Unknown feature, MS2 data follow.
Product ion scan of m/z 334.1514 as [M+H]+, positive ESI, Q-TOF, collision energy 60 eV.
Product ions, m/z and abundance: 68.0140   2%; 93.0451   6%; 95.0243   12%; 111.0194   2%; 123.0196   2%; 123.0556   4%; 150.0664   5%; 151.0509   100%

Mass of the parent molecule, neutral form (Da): 333.1437. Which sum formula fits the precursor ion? C15H20N5O4+. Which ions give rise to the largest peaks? 151.0509 C7H7N2O2+; 150.0664 C7H8N3O+; 123.0556 C6H7N2O+; 95.0243 C4H3N2O+; 93.0451 C5H5N2+. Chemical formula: C15H19N5O4. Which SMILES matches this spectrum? n1cc(OC2COCC2NC(=O)c2cc3n(n2)CCCO3)cn1C. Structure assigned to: N-[(3S,4S)-4-[(1-methyl-1H-pyrazol-4-yl)oxy]oxolan-3-yl]-5H,6H,7H-pyrazolo[3,2-b][1,3]oxazine-2-carboxamide.
